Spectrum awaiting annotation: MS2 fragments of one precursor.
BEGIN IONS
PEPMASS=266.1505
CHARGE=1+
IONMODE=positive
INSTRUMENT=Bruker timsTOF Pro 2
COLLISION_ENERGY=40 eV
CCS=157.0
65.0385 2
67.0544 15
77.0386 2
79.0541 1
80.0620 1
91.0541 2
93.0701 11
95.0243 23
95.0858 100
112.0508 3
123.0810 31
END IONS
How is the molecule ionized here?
[M+H]+
What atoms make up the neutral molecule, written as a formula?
C13H19N3O3
Elucidated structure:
COC(=O)C1CCCCCC1NC(=O)c1cc[nH]n1
